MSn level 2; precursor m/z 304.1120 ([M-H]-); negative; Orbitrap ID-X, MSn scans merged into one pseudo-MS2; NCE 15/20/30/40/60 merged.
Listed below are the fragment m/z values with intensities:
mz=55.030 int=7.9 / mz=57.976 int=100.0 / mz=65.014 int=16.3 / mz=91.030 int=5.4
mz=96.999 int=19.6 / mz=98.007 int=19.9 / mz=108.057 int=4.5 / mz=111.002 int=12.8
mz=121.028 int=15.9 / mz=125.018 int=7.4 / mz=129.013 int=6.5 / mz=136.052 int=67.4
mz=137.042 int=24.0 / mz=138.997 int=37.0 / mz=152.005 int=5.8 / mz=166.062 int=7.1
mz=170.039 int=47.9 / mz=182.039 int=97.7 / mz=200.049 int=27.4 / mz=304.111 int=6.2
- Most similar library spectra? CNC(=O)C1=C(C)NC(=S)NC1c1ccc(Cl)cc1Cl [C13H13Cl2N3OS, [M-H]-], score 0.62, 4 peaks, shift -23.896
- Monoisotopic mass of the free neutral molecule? 305.1198
- Formula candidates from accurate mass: C14H21ClFNO3 (-0.4 ppm), C15H19N3O2S (-1.7 ppm), C12H17F2N3O4 (+1.8 ppm), C8H22ClFN5O2P (+3.0 ppm), C10H22F2NO5P (-3.6 ppm); 22 CHNOPSFCl formulas within 5 ppm
- Predicted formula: C15H19N3O2S
- Assign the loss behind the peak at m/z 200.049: C8H8
- Contained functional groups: amide; alcohol; thioether; benzene ring; imidazole
- Output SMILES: CNC(=O)Cn1c(CO)cnc1SCc1ccccc1C
